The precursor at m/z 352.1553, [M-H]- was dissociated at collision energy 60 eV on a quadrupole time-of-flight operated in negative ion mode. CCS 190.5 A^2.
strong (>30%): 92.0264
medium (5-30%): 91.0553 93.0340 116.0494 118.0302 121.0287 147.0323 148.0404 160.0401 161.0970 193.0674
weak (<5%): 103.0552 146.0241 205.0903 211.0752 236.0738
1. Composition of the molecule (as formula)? C21H23NO4
2. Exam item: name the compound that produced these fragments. (2R)-2-{[3-(cyclopentyloxy)phenyl]formamido}-3-phenylpropanoic acid
3. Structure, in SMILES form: O=C(NC(Cc1ccccc1)C(=O)O)c1cccc(OC2CCCC2)c1
